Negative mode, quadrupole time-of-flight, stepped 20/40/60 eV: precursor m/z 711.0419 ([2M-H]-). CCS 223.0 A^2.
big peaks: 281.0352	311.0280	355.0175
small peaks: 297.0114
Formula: C15H8F4N2O2S. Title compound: 2-{[3-cyano-6-(4-fluorophenyl)-4-(trifluoromethyl)pyridin-2-yl]sulfanyl}acetic acid. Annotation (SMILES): OC(=O)CSc1nc(-c2ccc(F)cc2)cc(C(F)(F)F)c1C#N.
